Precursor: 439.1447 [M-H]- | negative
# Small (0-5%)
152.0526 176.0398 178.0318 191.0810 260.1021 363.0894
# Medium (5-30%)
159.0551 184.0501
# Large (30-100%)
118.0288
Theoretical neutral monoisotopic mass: 440.1518
Molecular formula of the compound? C22H24N4O4S
What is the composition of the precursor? C22H23N4O4S-
Predicted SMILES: C1CCc2c(sc(NC(=O)c3cc(-c4ccccc4O)n[nH]3)c2C(=O)NCCOC)C1
Instrument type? Orbitrap ID-X
Energy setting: NCE 60%
